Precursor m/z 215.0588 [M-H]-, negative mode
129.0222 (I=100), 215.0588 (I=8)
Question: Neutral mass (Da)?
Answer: 216.0666
Question: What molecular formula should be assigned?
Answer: C9H13ClN2O2
Question: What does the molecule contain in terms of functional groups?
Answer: carboxylic acid, pyrazole, aryl chloride
Question: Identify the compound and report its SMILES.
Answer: Cc1nn(CC(C)C(=O)O)c(C)c1Cl
Question: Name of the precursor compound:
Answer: 3-(4-chloro-3,5-dimethyl-1H-pyrazol-1-yl)-2-methylpropanoic acid
Question: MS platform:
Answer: Orbitrap ID-X, MSn scans merged into one pseudo-MS2
Question: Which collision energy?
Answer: merged NCE 15/20/40/60
